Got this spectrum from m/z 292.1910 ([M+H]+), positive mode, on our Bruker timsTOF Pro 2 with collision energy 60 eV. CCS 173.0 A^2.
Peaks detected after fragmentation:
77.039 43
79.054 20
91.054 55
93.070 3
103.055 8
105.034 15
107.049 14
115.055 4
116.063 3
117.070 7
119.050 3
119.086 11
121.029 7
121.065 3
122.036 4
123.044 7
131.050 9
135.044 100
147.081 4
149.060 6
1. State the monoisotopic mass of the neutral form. 291.1834
2. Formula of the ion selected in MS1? C17H26NO3+
3. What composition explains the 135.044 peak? C8H7O2+
4. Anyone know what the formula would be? C17H25NO3
5. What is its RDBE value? 6
6. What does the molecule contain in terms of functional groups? amide, benzene ring
7. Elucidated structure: CCC(C)(C)NC(=O)COc1cccc2c1OC(C)(C)C2
8. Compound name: 2-[(2,2-dimethyl-2,3-dihydro-1-benzofuran-7-yl)oxy]-N-(2-methylbutan-2-yl)acetamide
